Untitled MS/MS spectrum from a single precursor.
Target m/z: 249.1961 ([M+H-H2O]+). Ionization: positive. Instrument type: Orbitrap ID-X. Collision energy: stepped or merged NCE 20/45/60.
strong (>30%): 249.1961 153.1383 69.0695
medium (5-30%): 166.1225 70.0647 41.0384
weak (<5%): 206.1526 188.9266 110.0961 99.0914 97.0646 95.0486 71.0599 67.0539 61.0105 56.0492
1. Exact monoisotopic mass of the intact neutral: 266.1994
2. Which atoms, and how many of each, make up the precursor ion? C15H25N2O+
3. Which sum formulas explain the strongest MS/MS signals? 166.1225 C10H16NO+; 153.1383 C9H17N2+; 110.0961 C7H12N+; 70.0647 C4H8N+; 69.0695 C5H9+; 67.0539 C5H7+; 56.0492 C3H6N+; 41.0384 C3H5+
4. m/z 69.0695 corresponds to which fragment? C5H9+
5. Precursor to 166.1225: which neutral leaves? C5H9N
6. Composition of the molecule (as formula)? C15H26N2O2
7. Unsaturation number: 4
8. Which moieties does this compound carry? amide; alcohol; tertiary amine; piperazine
9. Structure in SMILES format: O=C(C1CCCC1)N1CCN(CC(O)C2CC2)CC1
